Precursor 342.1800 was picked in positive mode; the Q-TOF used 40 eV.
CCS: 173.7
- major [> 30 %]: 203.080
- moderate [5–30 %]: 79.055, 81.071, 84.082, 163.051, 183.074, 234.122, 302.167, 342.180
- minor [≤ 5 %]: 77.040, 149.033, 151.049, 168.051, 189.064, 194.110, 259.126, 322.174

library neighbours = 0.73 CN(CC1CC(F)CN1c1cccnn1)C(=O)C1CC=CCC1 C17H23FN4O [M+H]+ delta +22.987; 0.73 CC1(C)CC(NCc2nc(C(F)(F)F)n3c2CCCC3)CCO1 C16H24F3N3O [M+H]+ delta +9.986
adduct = [M+H]+
formula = C17H22F3N3O
fragments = 234.122 C10H15F3N3+; 203.080 C9H10F3N2+; 81.071 C6H9+
rdbe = 7
smiles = C#CCCCCC(=O)N(C)CC1CCc2nc(C(F)(F)F)cn2C1
